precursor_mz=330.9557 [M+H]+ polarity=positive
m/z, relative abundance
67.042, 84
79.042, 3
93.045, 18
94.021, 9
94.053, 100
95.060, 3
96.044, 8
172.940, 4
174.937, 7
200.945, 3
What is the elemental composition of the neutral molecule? C11H8BrFN2O2S. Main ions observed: 94.053 C5H6N2+, 94.021 C6H3F+, 93.045 C5H5N2+. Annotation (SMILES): O=S(=O)(Nc1ccncc1)c1ccc(F)c(Br)c1. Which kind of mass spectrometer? Bruker timsTOF Pro 2. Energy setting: 60 eV. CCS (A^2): 165.5.
